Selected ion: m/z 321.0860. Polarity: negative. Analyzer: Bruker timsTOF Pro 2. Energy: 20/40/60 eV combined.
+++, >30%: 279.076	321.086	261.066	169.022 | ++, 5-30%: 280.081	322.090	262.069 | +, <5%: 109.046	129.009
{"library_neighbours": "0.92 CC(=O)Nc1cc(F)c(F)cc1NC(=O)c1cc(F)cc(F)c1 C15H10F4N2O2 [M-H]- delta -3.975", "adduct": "[M-H]-", "candidate_formulas": "C9H13F3N8S (-1.0 ppm), C16H13F3N2O2 (+1.1 ppm), C12H19ClF4O3 (-8.1 ppm); 71 CHNOPSFCl formulas within 10 ppm", "formula": "C16H13F3N2O2", "precursor_ion": "C16H12F3N2O2-", "fragments": "279.076 C14H10F3N2O-; 261.066 C14H8F3N2-; 169.022 C7H3F2N2O-; 109.046 C7H6F-", "smiles": "CC(=O)Nc1cc(F)c(F)cc1NC(=O)c1ccc(F)cc1C", "name": "N-(2-acetamido-4,5-difluorophenyl)-4-fluoro-2-methylbenzamide"}
